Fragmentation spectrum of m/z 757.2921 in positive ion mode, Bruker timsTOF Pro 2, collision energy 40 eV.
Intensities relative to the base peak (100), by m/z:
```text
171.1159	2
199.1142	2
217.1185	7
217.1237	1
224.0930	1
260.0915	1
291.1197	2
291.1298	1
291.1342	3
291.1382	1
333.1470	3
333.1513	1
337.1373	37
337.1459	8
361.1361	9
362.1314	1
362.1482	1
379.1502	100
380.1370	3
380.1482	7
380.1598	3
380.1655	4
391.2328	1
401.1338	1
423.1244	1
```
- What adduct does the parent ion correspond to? [2M+H]+
- If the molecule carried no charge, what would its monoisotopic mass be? 378.1427
- Formula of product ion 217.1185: C9H17N2O4+
- Formula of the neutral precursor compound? C18H22N2O7
- How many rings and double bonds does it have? 9
- In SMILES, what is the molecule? CC(=O)N(CC(=O)O)CC1CN(C(=O)Cc2ccc3c(c2)OCO3)CCO1
